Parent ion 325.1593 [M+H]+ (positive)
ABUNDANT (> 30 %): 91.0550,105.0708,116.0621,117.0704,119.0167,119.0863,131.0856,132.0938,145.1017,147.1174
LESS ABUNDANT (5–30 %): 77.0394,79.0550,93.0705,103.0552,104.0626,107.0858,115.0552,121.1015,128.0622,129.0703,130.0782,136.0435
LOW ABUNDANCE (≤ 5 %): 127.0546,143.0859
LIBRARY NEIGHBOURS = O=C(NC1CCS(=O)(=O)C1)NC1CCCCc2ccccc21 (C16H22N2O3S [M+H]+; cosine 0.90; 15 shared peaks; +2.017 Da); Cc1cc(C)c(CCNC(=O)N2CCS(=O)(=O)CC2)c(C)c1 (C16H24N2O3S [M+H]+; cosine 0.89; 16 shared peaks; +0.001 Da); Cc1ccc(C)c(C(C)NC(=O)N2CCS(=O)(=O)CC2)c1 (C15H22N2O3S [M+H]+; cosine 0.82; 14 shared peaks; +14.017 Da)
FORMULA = C16H24N2O3S
FRAGMENTS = 147.1174 C11H15+; 119.0863 C9H11+; 119.0167 C4H7O2S+; 117.0704 C9H9+; 91.0550 C7H7+
DIAGNOSTIC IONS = 91.0550 = benzyl/tropylium
GROUPS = sulfone, urea, benzene ring
SMILES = Cc1cc(C)c(CCNC(=O)NCC2CS(=O)(=O)C2)c(C)c1
NAME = 3-[(1,1-dioxo-1lambda6-thietan-3-yl)methyl]-1-[2-(2,4,6-trimethylphenyl)ethyl]urea
INSTRUMENT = Bruker timsTOF Pro 2
COLLISION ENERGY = 60 eV
CCS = 172.3
